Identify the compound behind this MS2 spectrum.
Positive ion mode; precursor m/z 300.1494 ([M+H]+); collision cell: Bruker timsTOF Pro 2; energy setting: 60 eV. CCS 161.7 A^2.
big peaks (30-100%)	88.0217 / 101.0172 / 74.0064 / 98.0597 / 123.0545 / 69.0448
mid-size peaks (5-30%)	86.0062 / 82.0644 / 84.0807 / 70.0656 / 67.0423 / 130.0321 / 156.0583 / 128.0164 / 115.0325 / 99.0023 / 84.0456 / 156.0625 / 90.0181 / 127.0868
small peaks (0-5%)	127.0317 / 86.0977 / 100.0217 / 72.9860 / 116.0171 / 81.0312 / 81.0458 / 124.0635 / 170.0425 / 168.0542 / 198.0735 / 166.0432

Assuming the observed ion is [M+H]+, M is 300.1494 - 1.0073 = 299.1421 Da.
A 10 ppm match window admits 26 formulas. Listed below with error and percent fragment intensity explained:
C12H21N5O2S +1.8 ppm, 99%
C9H22FN5O3S -2.1 ppm, 87%
C10H20F3N5S +9.9 ppm, 88%
Alternative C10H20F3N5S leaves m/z 84.0456 unexplained; C12H21N5O2S annotates it as C4H6NO+.
C12H21N5O2S explains the most fragment signal, so it is taken as the formula (+1.8 ppm, 5 rings plus double bonds).
Subformula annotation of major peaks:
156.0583 C6H10N3S+, loss of C6H12N2O2
123.0545 C6H7N2O+, loss of C6H15N3OS
101.0172 C3H5N2S+, loss of C9H17N3O2
98.0597 C5H8NO+, loss of C7H14N4OS
84.0807 C5H10N+, loss of C7H12N4O2S
82.0644 C5H8N+, loss of C7H14N4O2S
70.0656 C4H8N+, loss of C8H14N4O2S
69.0448 C3H5N2+, loss of C9H17N3O2S
67.0423 C4H5N+, loss of C8H17N4O2S
Substructure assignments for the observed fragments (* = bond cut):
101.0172 *Cc1nsc(*)n1
98.0597 *CC1CN(*)CCO1
Result: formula C12H21N5O2S, SMILES CCc1nsc(N2CCOC(CN(C)CC(N)=O)C2)n1
